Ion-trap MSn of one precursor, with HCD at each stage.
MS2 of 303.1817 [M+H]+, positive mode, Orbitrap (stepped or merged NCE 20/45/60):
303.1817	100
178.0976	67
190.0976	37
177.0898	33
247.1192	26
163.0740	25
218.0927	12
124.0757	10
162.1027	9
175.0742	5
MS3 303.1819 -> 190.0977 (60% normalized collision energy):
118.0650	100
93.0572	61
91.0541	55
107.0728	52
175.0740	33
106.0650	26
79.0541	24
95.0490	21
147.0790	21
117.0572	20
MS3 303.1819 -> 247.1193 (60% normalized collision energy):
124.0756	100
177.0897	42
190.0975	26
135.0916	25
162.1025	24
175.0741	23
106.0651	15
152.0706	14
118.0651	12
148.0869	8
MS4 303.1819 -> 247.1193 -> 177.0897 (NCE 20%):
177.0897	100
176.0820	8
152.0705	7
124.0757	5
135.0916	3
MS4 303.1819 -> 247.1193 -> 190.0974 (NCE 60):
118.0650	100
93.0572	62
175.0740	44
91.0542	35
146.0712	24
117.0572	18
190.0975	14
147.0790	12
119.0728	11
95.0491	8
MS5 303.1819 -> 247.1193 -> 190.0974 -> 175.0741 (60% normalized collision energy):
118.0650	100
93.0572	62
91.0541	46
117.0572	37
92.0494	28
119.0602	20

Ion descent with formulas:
C16H23N4O2+ -(C6H11NO)-> C10H12N3O+
C16H23N4O2+ -(C4H8)-> C12H15N4O2+ -(C3H4NO)-> C9H11N3O+
C16H23N4O2+ -(C4H8)-> C12H15N4O2+ -(C2H3NO)-> C10H12N3O+ -(CH3)-> C9H9N3O+
Provide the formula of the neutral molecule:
C16H22N4O2
Translate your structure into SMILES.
Cc1cc(C)c2c(OCC(=O)N3CCC3(C)C)nn(C)c2n1
